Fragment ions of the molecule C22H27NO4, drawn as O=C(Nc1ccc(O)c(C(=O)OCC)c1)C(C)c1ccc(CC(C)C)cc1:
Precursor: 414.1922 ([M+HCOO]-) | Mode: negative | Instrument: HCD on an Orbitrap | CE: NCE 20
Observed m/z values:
Medium [5-30%]: [322.1435 [C20H20NO3-] 44.9975 [CHO2-]]
Large [above 30% of base peak]: [368.1851 [C22H26NO4-]]
